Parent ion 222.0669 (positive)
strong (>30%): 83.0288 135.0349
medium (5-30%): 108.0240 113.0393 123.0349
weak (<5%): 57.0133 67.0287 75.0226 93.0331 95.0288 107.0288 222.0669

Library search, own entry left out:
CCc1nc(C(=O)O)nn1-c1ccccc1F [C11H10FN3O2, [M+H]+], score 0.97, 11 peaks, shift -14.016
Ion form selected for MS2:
[M+H]+
Monoisotopic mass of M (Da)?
221.0601
Candidate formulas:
C5H9ClFN7 (+1.9 ppm), C10H8FN3O2 (-2.0 ppm), C13H7N3O (+3.2 ppm); 5 CHNOPSFCl formulas within 5 ppm
Formula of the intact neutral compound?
C10H8FN3O2
Elucidated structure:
Cc1nc(C(=O)O)nn1-c1ccc(F)cc1
Instrument:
Orbitrap ID-X
Collision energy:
NCE 60
